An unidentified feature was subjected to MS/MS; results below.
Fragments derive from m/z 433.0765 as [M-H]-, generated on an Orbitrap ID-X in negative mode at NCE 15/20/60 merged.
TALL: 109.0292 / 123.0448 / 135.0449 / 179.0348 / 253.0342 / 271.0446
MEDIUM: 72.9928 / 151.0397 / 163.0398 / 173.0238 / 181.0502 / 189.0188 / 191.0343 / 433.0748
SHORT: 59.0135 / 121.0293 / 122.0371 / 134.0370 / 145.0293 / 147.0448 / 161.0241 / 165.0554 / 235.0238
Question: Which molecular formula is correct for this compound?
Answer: C20H18O11
Question: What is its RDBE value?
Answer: 12
Question: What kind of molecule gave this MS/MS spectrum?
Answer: Hydroxycinnamic acids and derivatives
Question: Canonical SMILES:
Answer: O=C(C=Cc1ccc(O)c(O)c1)OC(C(=O)O)C(O)(Cc1ccc(O)c(O)c1)C(=O)O
Question: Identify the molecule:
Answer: Fukinolic acid
Question: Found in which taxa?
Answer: Actaea racemosa, Petasites japonicus, Actaea simplex and 4 more
